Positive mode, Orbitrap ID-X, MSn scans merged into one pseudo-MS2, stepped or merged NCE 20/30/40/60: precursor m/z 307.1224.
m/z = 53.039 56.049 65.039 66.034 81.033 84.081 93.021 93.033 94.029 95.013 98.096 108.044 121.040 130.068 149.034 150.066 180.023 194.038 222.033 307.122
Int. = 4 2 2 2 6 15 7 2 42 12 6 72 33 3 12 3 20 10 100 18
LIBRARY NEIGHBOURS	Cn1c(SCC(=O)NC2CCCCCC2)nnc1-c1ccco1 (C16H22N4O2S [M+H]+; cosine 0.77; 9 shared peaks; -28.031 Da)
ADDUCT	[M+H]+
FORMULA	C14H18N4O2S
DIAGNOSTIC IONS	84.081 = tetrahydropyridinium (piperidine type)
SMILES	Cn1c(SCC(=O)N2CCCCC2)nnc1-c1ccco1
NAME	5-(2-furyl)-4-methyl-4H-1,2,4-triazol-3-yl 2-oxo-2-(1-piperidinyl)ethyl sulfide
